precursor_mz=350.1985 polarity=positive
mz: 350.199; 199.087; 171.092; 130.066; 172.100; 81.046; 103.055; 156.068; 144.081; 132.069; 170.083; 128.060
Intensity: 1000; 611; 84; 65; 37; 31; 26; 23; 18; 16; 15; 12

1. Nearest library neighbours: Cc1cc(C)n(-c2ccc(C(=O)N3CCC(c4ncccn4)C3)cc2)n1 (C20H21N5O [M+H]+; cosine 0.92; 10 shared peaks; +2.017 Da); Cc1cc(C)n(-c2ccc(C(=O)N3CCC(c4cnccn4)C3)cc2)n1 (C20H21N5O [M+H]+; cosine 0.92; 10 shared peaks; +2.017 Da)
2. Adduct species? [M+H]+
3. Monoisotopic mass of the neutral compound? 349.1903
4. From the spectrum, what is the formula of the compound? C20H23N5O
5. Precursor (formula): C20H24N5O+
6. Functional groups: amide, benzene ring, piperidine, pyrazole
7. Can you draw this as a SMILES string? c1(C)cc(C)nn1-c1ccc(C(=O)N2CCCC(c3cn[nH]c3)C2)cc1
8. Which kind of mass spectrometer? Bruker timsTOF Pro 2
9. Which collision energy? 20/40/60 eV combined
